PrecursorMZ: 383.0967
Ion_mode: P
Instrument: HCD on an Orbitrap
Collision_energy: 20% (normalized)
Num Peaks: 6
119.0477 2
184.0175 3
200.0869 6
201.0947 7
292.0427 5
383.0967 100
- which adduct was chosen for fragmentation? [M+H]+
- So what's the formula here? C19H15FN4O2S
- Enter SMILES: O=S(=O)(c1ccc2nncn2c1)N(Cc1ccccc1)c1cccc(F)c1
- Substance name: N-BENZYL-N-(3-FLUOROPHENYL)-[1,2,4]TRIAZOLO[4,3-A]PYRIDINE-6-SULFONAMIDE
